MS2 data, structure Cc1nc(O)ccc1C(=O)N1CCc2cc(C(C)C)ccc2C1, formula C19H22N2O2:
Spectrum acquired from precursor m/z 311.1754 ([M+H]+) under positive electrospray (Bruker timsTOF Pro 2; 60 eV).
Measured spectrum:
67.0185[8] C4H3O+
80.0501[50] C5H6N+
84.0449[13] C4H6NO+
90.0346[9] C6H4N+
93.0336[19] C6H5O+
105.0705[9] C8H9+
108.0448[100] C6H6NO+
115.0542[10] C9H7+
117.0705[11] C9H9+
118.0292[46] C7H4NO+
134.0972[8] C9H12N+
136.0399[46] C7H6NO2+
138.0552[9] C7H8NO2+
158.0968[47] C11H12N+
159.1044[50] C11H13N+
174.1285[16] C12H16N+
CCS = 186.2
